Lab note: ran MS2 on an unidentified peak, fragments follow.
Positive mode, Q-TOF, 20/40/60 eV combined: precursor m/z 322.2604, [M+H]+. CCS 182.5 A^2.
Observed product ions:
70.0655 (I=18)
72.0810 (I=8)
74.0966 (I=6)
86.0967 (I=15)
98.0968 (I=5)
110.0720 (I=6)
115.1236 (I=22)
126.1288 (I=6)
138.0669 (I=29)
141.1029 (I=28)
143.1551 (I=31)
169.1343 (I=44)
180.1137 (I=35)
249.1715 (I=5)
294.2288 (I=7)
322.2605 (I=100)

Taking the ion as [M+H]+, the neutral mass is 322.2604 - 1.0073 = 321.2531 Da.
Candidate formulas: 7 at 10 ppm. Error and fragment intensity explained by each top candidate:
C17H31N5O +0.8 ppm, 100%
C14H32FN5O2 -2.7 ppm, 45%
C15H36N3O2P -4.3 ppm, 47%
C16H36ClN3O -4.9 ppm, 36%
C14H35N5OS -9.7 ppm, 42%
C17H31N5O was retained as the molecular formula: +0.8 ppm, RDBE 5, best fragment agreement.
Reading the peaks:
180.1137 C9H14N3O+, loss of C8H18N2
169.1343 C9H17N2O+, loss of C8H15N3
143.1551 C8H19N2+, loss of C9H13N3O
141.1029 C7H13N2O+, loss of C10H19N3
138.0669 C6H8N3O+, loss of C11H24N2
115.1236 C6H15N2+, loss of C11H17N3O
86.0967 C5H12N+, loss of C12H20N4O
72.0810 C4H10N+, loss of C13H22N4O
70.0655 C4H8N+, loss of C13H24N4O; pyrrolinium (proline/pyrrolidine immonium)
These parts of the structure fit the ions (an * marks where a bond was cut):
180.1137 *C(=O)Nc1c(C)nn(C(C)C)c1C
169.1343 *C(=O)N1CCC(N(CC)CC)C1
143.1551 *N1CCC(N(CC)CC)C1
138.0669 *C(=O)Nc1c(C)nn(*)c1C
Annotation: CCN(CC)C1CCN(C(=O)Nc2c(C)nn(C(C)C)c2C)C1, C17H31N5O
Stereo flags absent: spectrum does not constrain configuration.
